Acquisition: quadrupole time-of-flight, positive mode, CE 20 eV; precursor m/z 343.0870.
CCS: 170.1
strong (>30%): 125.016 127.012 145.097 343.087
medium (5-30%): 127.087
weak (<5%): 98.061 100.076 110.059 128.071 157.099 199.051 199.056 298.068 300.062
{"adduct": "[M+H]+", "neutral_mass": "342.0805", "precursor_ion": "C15H20ClN2O3S+", "fragments": "298.068 C14H17ClNO2S+, 145.097 C6H13N2O2+, 127.087 C6H11N2O+, 125.016 C7H6Cl+", "neutral_losses": "CH3NO (formamide (or NH3 + CO)) to 298.068", "diagnostic_ions": "125.016 = chlorobenzyl", "formula": "C15H19ClN2O3S", "rdbe": "7", "groups": "amide, alcohol, thioether, benzene ring, piperidine, aryl chloride", "smiles": "NC(=O)C1(O)CCN(C(=O)CSCc2ccc(Cl)cc2)CC1"}
